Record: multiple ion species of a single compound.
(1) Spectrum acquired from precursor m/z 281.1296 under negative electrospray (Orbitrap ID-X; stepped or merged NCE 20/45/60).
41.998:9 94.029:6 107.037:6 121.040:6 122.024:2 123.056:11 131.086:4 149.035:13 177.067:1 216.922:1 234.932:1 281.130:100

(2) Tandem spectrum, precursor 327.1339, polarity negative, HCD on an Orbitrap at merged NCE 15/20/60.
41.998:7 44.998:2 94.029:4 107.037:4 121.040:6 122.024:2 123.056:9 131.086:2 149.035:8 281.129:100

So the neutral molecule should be 282.1369 from 281.1296 as [M-H]-, 282.1357 from 327.1339 as [M+HCOO]-.
formula	C17H18N2O2
fragments	from the [M+HCOO]- precursor, 281.129 C17H17N2O2-; 149.035 C7H5N2O2-; 123.056 C6H7N2O-; 121.040 C6H5N2O-; 41.998 CNO-
smiles	CC1(c2ccccc2)CC1C(=O)NCc1cncc(O)c1
